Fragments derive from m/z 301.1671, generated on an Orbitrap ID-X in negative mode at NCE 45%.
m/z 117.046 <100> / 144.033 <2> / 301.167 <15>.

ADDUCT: [M-H]-
FORMULA: C16H22N4O2
PRECURSOR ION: C16H21N4O2-
SMILES: COCC1(CNC(=O)c2c[nH]c3ncccc23)CCNCC1
